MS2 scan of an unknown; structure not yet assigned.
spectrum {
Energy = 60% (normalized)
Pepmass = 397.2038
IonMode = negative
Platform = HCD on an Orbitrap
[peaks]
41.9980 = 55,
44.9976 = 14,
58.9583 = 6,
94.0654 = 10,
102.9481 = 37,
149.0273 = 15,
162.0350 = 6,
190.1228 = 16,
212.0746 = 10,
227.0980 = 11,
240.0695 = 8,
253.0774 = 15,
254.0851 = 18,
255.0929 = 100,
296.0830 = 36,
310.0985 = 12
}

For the [M-H]- case the neutral comes to 397.2038 + 1.0073 = 398.2111 Da.
Mass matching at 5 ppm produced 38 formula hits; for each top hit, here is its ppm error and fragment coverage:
C22H27FN4O2 -1.8 ppm, 88%
C16H35ClN4O3S -1.9 ppm, 84%
C23H31N2O2P -3.1 ppm, 83%
Selected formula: C22H27FN4O2 (error -1.8 ppm, RDBE 11).
Can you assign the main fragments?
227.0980 C14H12FN2-, loss of C8H14N2O2
212.0746 C13H9FN2-, loss of C9H17N2O2
94.0654 C6H8N-, loss of C16H18FN3O2
41.9980 CNO-, loss of C21H26FN3O; cyanate
Structural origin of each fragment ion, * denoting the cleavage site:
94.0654 *c1[nH]c(C)c(*)c1C
Conclusion: Sunitinib, C22H27FN4O2, c1cc(F)cc2c1NC(=O)C2=Cc1[nH]c(C)c(C(=O)NCCN(CC)CC)c1C.
